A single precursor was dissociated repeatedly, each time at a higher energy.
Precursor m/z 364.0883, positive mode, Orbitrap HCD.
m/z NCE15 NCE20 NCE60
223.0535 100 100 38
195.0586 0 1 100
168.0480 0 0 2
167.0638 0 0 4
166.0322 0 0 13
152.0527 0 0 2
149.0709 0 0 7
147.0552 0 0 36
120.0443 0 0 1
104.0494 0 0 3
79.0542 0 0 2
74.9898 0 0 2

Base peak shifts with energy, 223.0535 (C10H11N2O2S+) first, then 195.0586 (C9H11N2OS+) at the top of the ramp.
Which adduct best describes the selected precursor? [M+H]+. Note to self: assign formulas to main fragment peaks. 223.0535 C10H11N2O2S+; 195.0586 C9H11N2OS+; 166.0322 C8H8NOS+; 147.0552 C8H7N2O+. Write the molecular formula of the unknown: C17H18ClN3O2S. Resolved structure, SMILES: Cc1c(Cl)cccc1NC(=O)CSc1nc(=O)[nH]c2c1CCCC2.
